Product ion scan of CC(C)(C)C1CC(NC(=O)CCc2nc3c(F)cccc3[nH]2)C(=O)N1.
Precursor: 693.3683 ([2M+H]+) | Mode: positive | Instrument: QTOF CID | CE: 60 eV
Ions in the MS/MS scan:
moderate (5-30%) | 86.097, 157.129, 157.134, 157.137, 158.133
major (above 30% of base peak) | 191.062
